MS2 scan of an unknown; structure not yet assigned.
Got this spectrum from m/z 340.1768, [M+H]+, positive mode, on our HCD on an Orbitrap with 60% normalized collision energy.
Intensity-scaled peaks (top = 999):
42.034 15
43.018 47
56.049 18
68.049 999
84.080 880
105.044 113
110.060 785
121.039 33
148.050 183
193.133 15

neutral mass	339.1695
precursor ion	C18H22N5O2+
fragments	148.050 C7H6N3O+, 110.060 C6H8NO+, 105.044 C6H5N2+, 84.080 C5H10N+, 68.049 C4H6N+
diagnostic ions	84.080 = tetrahydropyridinium (piperidine type)
formula	C18H21N5O2
rdbe	11
groups	tertiary amine; pyridine; piperidine
smiles	Cc1noc(C)c1CN1CCCCC1c1nc(-c2cccnc2)no1
name	3-(5-{1-[(3,5-DIMETHYL-1,2-OXAZOL-4-YL)METHYL]PIPERIDIN-2-YL}-1,2,4-OXADIAZOL-3-YL)PYRIDINE
